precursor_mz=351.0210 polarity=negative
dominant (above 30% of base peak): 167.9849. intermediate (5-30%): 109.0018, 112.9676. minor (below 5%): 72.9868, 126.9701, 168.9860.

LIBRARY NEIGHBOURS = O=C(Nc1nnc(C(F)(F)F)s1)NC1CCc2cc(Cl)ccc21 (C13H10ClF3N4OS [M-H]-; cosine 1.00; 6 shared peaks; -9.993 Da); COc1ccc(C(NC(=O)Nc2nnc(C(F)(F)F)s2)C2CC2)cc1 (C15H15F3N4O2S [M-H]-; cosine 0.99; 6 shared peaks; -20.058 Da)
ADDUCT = [M-H]-
NEUTRAL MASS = 352.0276
CANDIDATE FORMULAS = C11H11F3N4O2S2 (+2.1 ppm), C12H11ClF6O3 (-5.2 ppm), C12H12F3N2O3PS (+6.9 ppm), C11H19Cl2FO5S (-9.0 ppm), C9H10F6N4S2 (+9.0 ppm); 149 CHNOPSFCl formulas within 10 ppm
FORMULA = C11H11F3N4O2S2
FRAGMENTS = 167.9849 C3HF3N3S-
RDBE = 7
GROUPS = alcohol, urea, thiophene, trifluoromethyl
SMILES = O=C(Nc1nnc(C(F)(F)F)s1)NC(CCO)c1cccs1
INSTRUMENT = Bruker timsTOF Pro 2
COLLISION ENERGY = 40 eV
CCS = 173.9
